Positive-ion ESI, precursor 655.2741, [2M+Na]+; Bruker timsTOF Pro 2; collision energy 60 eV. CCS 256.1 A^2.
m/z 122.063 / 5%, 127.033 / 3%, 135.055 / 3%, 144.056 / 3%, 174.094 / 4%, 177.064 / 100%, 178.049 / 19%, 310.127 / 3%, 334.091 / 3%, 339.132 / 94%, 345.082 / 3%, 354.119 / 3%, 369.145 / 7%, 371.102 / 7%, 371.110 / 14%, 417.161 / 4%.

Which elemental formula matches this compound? C17H20N2O4. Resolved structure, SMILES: o1cnc(C(=O)NC(CC(=O)O)c2ccc(C)cc2)c1C(C)C.
